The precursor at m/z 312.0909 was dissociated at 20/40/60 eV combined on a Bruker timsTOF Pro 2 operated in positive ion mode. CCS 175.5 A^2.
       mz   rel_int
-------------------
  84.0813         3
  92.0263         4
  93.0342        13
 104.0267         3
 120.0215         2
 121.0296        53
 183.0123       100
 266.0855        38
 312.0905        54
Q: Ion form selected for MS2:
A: [M+H]+
Q: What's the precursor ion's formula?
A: C14H18NO5S+
Q: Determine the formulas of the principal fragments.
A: 266.0855 C13H16NO3S+, 183.0123 C8H7O3S+, 121.0296 C7H5O2+, 93.0342 C6H5O+, 92.0263 C6H4O+
Q: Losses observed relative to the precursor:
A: CH2O2 (formic acid (or H2O + CO)) to 266.0855
Q: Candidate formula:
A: C14H17NO5S
Q: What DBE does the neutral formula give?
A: 7
Q: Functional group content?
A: carboxylic acid; amide; benzene ring; pyrrolidine
Q: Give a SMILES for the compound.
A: CC1(C(=O)O)CCN(C(=O)c2ccc(S(C)(=O)=O)cc2)C1
